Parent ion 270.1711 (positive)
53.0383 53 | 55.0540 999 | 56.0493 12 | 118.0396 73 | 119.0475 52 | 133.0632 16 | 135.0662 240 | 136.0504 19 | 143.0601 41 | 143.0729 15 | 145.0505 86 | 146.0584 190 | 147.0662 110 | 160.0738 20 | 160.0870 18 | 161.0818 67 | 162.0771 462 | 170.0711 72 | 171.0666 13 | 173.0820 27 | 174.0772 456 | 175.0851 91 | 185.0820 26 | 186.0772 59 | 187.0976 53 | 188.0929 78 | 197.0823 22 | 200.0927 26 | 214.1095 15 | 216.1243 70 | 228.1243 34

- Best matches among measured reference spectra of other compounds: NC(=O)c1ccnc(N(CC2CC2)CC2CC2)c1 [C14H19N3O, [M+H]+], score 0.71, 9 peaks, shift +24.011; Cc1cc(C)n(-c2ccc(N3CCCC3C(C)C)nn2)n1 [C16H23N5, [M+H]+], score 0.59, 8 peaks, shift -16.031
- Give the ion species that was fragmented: [M+H]+
- Calc. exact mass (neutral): 269.1640
- Elemental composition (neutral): C15H19N5
- MS2 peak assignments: 188.0929 C9H10N5+; 175.0851 C8H9N5+; 174.0772 C8H8N5+; 162.0771 C7H8N5+; 147.0662 C7H7N4+; 146.0584 C7H6N4+; 145.0505 C7H5N4+; 55.0540 C4H7+
- Annotation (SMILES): c12ncnc(N(CC3CC3)CC3CC3)c1ccc(N)n2
- Instrument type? Orbitrap ID-X
- Energy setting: NCE 60%
